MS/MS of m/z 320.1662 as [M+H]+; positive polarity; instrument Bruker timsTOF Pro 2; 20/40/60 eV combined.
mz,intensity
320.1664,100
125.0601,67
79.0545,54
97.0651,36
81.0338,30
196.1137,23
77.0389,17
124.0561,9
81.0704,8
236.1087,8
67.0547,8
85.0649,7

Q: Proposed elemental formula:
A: C18H22FNO3
Q: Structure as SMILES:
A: O=C(C1CC2CCC1O2)N(c1cccc(F)c1)C1CCOCC1
